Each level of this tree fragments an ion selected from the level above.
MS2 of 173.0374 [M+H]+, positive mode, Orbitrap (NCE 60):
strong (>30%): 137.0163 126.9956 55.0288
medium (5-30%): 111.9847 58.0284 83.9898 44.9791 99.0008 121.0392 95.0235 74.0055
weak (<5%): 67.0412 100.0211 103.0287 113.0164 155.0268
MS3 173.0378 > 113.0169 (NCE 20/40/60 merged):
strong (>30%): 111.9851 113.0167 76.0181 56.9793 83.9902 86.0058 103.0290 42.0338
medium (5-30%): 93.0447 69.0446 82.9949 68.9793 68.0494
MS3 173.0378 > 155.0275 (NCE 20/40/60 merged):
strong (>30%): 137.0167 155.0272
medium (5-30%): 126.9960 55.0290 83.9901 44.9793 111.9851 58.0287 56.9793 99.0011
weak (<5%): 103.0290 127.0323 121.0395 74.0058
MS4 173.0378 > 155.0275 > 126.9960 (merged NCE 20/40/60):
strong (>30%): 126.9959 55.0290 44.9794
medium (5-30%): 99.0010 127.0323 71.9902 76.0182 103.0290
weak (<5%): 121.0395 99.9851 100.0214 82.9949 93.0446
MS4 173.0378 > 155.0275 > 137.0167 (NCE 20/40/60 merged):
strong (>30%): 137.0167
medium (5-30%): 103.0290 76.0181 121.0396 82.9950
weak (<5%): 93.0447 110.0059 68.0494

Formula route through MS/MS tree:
C6H9N2O2S+ -(C2H4O2)-> C4H5N2S+
C6H9N2O2S+ -(H2O)-> C6H7N2OS+ -(C2H4)-> C4H3N2OS+
C6H9N2O2S+ -(H2O)-> C6H7N2OS+ -(H2O)-> C6H5N2S+
- Suggest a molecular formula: C6H8N2O2S
- Assigned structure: CCNc1scnc1C(=O)O
